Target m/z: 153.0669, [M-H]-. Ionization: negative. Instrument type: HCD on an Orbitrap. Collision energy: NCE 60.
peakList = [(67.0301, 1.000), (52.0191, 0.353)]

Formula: C7H10N2O2
Groups: carboxylic acid, pyrazole
Smiles: CCC(C(=O)O)n1cccn1
Name: 2-(1H-pyrazol-1-yl)butanoic acid
